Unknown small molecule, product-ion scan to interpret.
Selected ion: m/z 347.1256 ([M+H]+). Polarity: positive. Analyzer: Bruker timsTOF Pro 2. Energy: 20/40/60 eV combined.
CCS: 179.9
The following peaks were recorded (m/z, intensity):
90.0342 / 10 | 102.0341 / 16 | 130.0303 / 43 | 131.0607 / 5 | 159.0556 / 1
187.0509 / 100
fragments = 187.0509 C10H7N2O2+, 130.0303 C8H4NO+, 102.0341 C7H4N+
formula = C18H14N6O2
groups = amide, benzene ring
smiles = Cc1noc(-c2ccccc2C(=O)Nc2cccc(-c3nnc[nH]3)c2)n1
